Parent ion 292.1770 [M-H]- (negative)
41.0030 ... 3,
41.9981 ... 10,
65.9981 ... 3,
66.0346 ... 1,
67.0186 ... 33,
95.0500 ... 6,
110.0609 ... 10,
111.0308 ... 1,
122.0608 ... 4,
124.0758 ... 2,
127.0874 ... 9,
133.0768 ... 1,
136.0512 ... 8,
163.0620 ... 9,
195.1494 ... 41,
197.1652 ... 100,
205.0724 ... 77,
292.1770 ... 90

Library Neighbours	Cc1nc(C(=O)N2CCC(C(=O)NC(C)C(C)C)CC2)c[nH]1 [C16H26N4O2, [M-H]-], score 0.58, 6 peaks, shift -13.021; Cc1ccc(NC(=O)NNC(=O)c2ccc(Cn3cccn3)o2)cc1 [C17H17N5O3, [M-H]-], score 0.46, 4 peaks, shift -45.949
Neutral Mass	293.1852
Formula	C14H23N5O2
Fragments	205.0724 C9H9N4O2-; 197.1652 C11H21N2O-; 195.1494 C11H19N2O-
Diagnostic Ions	41.9981 = cyanate
Groups	amide; piperidine
Smiles	N(C(=O)C1CCN(C(=O)c2cn[nH]n2)CC1)C(C)C(C)C
Instrument	Orbitrap ID-X, MSn scans merged into one pseudo-MS2
Collision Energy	stepped or merged NCE 20/40/45/60
